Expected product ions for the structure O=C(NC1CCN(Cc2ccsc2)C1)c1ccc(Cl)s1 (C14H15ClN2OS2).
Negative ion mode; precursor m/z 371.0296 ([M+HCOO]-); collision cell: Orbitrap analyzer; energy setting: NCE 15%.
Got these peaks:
44.9977 51
116.9566 15 C4H2ClS-
325.0231 100 C14H14ClN2OS2-
